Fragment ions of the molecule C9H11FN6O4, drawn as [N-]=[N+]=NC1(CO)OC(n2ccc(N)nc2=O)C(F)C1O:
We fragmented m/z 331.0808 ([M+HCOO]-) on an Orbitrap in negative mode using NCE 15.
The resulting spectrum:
[44.9977,0.29],
[110.0354,1.00],
[168.0569,0.52],
[179.0452,0.43],
[198.0675,0.38],
[222.0509,0.72],
[242.0571,0.90],
[285.0742,0.35]
